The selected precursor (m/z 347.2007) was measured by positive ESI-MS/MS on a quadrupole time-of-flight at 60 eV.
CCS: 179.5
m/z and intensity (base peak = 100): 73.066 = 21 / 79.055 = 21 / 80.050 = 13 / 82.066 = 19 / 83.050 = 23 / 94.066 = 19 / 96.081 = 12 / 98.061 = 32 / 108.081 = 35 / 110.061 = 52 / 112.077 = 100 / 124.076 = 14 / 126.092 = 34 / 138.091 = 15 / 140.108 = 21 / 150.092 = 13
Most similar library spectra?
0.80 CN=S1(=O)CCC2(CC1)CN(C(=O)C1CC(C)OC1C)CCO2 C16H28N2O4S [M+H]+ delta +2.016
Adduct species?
[M+H]+
What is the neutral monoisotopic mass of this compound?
346.1926
Candidate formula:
C16H30N2O4S
Which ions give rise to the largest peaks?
140.108 C8H14NO+; 126.092 C7H12NO+; 112.077 C6H10NO+; 110.061 C6H8NO+; 108.081 C7H10N+; 98.061 C5H8NO+; 83.050 C5H7O+; 73.066 C4H9O+
Give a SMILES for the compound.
CCN=S1(=O)CCC2(CC1)CN(C(=O)CC(C)(C)OC)CCO2
What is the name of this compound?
9-(ethylimino)-4-(3-methoxy-3-methylbutanoyl)-1-oxa-9lambda6-thia-4-azaspiro[5.5]undecan-9-one
